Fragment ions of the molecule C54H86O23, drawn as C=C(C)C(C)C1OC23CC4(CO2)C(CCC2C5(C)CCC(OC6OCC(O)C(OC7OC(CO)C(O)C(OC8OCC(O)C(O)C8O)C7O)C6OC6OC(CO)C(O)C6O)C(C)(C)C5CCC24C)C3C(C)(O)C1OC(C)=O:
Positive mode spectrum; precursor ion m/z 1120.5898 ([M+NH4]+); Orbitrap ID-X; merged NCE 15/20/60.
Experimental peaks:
strong (>30%): 545.3839 265.0918
medium (5-30%): 295.1028 527.3734 115.0388 97.0281 391.2848 69.0331 485.3630 85.0281 229.0707 259.0812 247.0817 467.3531 133.0493 73.0280 91.0540 211.0604 373.2747 95.0853
